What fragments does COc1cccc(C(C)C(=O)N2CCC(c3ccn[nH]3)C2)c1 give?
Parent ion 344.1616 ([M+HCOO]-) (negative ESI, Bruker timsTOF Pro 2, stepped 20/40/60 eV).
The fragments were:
298.158 (999) <C17H20N3O2->
136.089 (402) <C7H10N3->
93.046 (186) <C5H5N2->
